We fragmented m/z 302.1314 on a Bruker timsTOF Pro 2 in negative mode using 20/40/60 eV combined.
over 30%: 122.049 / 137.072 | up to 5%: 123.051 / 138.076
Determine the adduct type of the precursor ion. [M-H]-. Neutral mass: 303.1383. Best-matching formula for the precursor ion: C16H17FN3O2-. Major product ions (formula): 137.072 C7H9N2O-, 122.049 C6H6N2O-. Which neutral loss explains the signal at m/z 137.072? C9H8FNO. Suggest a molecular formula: C16H18FN3O2. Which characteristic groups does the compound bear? urea; benzene ring; pyridine; aryl fluoride. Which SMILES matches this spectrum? Cc1cc(=O)n(C)cc1NC(=O)NCCc1ccccc1F.
